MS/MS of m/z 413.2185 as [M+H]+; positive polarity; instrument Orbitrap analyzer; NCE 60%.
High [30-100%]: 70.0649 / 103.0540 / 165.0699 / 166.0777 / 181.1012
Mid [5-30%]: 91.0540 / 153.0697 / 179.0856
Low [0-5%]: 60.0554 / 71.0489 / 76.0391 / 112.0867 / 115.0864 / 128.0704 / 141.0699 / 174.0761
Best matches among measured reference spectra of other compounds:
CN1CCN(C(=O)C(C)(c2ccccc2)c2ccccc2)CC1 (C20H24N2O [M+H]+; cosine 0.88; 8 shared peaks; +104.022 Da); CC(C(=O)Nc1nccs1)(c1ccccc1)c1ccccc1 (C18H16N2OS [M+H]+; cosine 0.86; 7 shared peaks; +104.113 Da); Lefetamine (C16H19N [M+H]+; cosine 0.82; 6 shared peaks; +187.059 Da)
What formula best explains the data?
C22H28N4O4
Can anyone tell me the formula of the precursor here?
C22H29N4O4+
Which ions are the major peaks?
181.1012 C14H13+; 166.0777 C13H10+; 165.0699 C13H9+; 103.0540 C8H7+; 70.0649 C4H8N+
Precursor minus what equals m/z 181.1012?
C8H16N4O4
Compound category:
Benzenoids > Benzene and substituted derivatives > Diphenylmethanes
Functional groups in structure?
carboxylic acid, amide, guanidine, benzene ring
Which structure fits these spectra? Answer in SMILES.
NC(N)=NCCCC(NC(=O)COCC(c1ccccc1)c1ccccc1)C(=O)O
